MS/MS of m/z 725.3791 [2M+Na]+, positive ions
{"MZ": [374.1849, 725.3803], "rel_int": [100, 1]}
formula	C21H25N3O2
instrument	Bruker timsTOF Pro 2
collision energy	stepped 20/40/60 eV
ccs	270.6
